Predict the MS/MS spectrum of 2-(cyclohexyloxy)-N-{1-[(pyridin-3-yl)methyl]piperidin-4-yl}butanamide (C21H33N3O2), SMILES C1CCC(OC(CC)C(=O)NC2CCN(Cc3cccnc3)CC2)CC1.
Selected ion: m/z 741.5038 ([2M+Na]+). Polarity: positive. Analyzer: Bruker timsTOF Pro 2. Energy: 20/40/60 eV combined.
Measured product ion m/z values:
82.066  7 <C5H8N+>, 101.108  3 <C5H13N2+>, 278.187  8 <C15H24N3O2+>, 382.247  100 <C21H33N3NaO2+>
Collision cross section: 277.2
